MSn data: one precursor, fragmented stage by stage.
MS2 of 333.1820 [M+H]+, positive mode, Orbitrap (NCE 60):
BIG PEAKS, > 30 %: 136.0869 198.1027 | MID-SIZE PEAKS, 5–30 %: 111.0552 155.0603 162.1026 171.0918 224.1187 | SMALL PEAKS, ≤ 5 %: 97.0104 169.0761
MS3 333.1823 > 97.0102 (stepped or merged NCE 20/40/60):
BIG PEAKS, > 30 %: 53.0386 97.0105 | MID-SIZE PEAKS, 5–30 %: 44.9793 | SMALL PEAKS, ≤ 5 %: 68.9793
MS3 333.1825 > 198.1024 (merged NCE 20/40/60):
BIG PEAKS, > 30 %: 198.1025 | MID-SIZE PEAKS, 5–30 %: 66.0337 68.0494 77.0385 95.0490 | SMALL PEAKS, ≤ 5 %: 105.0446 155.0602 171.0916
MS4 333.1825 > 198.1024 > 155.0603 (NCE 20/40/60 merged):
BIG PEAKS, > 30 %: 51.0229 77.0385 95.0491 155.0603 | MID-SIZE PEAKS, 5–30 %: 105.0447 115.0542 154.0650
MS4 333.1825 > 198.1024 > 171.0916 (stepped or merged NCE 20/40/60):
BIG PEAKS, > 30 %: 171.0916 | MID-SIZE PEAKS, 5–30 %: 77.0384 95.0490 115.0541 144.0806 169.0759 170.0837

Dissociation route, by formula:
C19H21N6+ -(C7H9N3)-> C12H12N3+ -(C2H5N)-> C10H7N2+
C19H21N6+ -(C7H9N3)-> C12H12N3+ -(CHN)-> C11H11N2+
- Which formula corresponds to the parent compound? C19H20N6
- SMILES: Cc1ccnc(N2CCN(c3ccc(-c4ccccc4)nn3)CC2)n1
